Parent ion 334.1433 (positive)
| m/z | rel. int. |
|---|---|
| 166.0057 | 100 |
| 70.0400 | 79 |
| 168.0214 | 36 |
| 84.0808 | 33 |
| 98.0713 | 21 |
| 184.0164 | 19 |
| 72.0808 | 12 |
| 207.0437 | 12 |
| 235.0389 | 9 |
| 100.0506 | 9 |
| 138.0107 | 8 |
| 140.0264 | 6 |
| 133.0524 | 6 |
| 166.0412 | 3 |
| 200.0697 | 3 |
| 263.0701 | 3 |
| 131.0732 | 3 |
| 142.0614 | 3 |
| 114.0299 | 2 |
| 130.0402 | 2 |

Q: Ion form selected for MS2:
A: [M+H]+
Q: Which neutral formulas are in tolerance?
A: C11H17F2N7O3 (-0.2 ppm), C16H20ClN5O (+1.2 ppm), C15H20N5O2P (+1.7 ppm), C16H28ClNS2 (+2.6 ppm), C15H25Cl2N3O (-4.3 ppm); 27 CHNOPSFCl formulas within 5 ppm
Q: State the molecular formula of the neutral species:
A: C16H20ClN5O
Q: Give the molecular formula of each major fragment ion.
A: 168.0214 C8H7ClNO+, 166.0057 C8H5ClNO+, 70.0400 C2H4N3+
Q: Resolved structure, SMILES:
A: CCn1ncnc1CNc1ccc(Cl)cc1C(=O)N1CCCC1
Q: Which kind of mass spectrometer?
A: Orbitrap ID-X
Q: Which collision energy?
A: 60% (normalized)
